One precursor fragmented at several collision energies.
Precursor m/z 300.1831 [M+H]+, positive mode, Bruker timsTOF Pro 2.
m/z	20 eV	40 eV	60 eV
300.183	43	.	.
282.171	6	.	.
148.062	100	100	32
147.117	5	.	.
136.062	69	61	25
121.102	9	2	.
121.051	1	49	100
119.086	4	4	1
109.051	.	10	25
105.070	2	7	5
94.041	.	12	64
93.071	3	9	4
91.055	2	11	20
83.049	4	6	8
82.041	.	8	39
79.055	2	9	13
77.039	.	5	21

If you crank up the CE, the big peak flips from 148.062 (C6H6N5+) to 121.051 (C5H5N4+).
fragments: 148.062 C6H6N5+; 136.062 C5H6N5+; 121.051 C5H5N4+; 91.055 C7H7+; 79.055 C6H7+; 77.039 C6H5+
formula: C16H21N5O
smiles: c1cn2cnnc2c(N2CC3(CCC3)C2C2CCOCC2)n1
